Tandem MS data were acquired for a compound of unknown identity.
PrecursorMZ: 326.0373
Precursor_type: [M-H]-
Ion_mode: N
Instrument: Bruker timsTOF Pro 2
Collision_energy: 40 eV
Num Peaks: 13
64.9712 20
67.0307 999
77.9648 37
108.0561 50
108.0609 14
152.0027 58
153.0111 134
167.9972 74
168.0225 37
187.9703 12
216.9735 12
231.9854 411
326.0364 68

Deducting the [M-H]- adduct from the precursor gives 326.0373 + 1.0073 = 327.0446 Da.
formula_candidates=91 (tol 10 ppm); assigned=C13H14ClN3O3S; error=+0.4 ppm; rdbe=8
Identify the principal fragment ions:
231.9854 C8H7ClNO3S-, loss of C5H6N2
153.0111 C8H6ClO-, loss of C5H7N3O2S
108.0561 C5H6N3-, loss of C8H7ClO3S
77.9648 NO2S-, loss of C13H13ClN2O
67.0307 C3H3N2-, loss of C10H10ClNO3S
Which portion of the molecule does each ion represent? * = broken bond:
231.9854 *NS(=O)(=O)c1cc(Cl)cc2c1OCC2
153.0111 *c1cc(Cl)cc2c1OCC2
108.0561 *NCCn1ccnc1
77.9648 *NS(*)(=O)=O
This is 5-chloro-N-[2-(1H-imidazol-1-yl)ethyl]-2,3-dihydro-1-benzofuran-7-sulfonamide (C13H14ClN3O3S): O=S(=O)(NCCn1ccnc1)c1cc(Cl)cc2c1OCC2
